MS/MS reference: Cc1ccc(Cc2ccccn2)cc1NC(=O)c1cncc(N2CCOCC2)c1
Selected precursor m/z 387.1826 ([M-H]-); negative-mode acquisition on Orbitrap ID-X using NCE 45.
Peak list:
major [over 30%]: 223.0879 [C14H11N2O-], 94.0300
moderate [5 to 30%]: 387.1825 [C23H23N4O2-], 163.0879 [C9H11N2O-]
minor [up to 5%]: 369.1716 [C23H21N4O-], 119.0617 [C7H7N2-], 41.9985 [CNO-]
